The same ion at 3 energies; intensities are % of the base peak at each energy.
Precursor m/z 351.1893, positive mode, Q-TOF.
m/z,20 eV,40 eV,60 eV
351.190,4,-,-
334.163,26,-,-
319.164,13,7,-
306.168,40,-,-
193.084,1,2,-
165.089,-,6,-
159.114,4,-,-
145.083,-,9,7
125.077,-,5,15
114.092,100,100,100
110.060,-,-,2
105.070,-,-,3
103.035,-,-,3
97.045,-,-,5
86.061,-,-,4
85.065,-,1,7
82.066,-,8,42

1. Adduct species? [M+H]+
2. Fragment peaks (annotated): 334.163 C16H23F3NO3+, 319.164 C15H22F3N2O2+, 306.168 C15H23F3NO2+, 125.077 C8H10F+, 114.092 C6H12NO+, 82.066 C5H8N+
3. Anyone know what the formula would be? C16H25F3N2O3
4. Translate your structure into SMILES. COCC1(C(N)=O)CCCN1C(=O)CC1CCC(C(F)(F)F)CC1
5. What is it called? 2-(methoxymethyl)-1-{2-[4-(trifluoromethyl)cyclohexyl]acetyl}pyrrolidine-2-carboxamide
